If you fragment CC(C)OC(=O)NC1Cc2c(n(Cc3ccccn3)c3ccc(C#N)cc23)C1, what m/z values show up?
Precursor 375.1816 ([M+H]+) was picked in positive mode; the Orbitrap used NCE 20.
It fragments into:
246.103; 101 <C16H12N3+>
272.119; 1000 <C18H14N3+>
289.145; 477 <C18H17N4+>
314.165; 21
333.135; 165 <C19H17N4O2+>
347.070; 38
375.182; 207 <C22H23N4O2+>
